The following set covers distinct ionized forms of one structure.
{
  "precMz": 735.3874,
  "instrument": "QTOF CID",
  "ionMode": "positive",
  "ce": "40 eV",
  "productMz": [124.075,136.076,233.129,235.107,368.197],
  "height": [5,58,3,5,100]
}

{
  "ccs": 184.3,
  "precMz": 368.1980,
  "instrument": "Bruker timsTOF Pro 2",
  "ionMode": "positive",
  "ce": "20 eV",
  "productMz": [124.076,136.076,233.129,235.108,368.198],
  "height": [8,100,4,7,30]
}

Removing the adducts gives 367.1901 from 735.3874 as [2M+H]+; 367.1907 from 368.1980 as [M+H]+.
Empirical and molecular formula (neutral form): C21H25N3O3. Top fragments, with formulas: from the [2M+H]+ precursor, 368.197 C21H26N3O3+, 235.107 C12H15N2O3+, 233.129 C13H17N2O2+, 136.076 C8H10NO+, 124.075 C7H10NO+. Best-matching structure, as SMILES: Cc1cc(C)c(CNC(=O)C2CC(=O)N(CCc3ccccc3)C2)c(=O)[nH]1.
